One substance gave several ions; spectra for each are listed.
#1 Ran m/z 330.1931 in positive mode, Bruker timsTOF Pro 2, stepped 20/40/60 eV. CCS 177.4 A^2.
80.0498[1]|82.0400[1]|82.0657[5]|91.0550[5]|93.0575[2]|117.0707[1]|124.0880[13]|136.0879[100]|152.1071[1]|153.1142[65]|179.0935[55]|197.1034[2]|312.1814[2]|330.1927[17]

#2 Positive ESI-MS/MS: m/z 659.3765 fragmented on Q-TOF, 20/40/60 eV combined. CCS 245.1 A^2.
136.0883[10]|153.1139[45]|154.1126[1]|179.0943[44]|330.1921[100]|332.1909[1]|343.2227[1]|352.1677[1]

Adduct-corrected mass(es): 329.1858 from 330.1931 as [M+H]+; 329.1846 from 659.3765 as [2M+H]+.
What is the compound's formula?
C17H23N5O2
Which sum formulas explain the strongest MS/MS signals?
from the [2M+H]+ precursor, 330.1921 C17H24N5O2+; 179.0943 C8H11N4O+; 153.1139 C7H13N4+; 136.0883 C7H10N3+
Structure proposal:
O=C(NCc1nnc2n1CCCC2)NC(CO)Cc1ccccc1
